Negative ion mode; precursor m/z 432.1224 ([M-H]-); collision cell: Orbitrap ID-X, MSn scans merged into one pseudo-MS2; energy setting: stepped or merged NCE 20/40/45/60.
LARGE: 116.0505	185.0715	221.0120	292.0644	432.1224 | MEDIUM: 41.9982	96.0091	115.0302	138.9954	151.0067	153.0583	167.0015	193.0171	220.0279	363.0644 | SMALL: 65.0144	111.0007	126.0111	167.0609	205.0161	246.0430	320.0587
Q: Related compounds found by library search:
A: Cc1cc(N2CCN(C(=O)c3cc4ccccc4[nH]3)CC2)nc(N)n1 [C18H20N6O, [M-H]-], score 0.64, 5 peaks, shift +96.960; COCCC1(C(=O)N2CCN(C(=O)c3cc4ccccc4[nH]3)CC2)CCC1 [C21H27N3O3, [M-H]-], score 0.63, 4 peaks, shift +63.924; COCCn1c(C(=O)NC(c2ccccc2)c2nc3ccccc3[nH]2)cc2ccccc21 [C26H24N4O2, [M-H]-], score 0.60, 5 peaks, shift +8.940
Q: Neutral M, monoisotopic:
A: 433.1306
Q: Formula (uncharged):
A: C23H20ClN5O2
Q: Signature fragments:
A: 41.9982 = cyanate
Q: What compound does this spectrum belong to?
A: 2-(4-CHLOROPHENYL)-6-[4-(1H-INDOLE-2-CARBONYL)PIPERAZIN-1-YL]-2,3-DIHYDROPYRIDAZIN-3-ONE
Q: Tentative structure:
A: O=C(c1cc2ccccc2[nH]1)N1CCN(c2ccc(=O)n(-c3ccc(Cl)cc3)n2)CC1
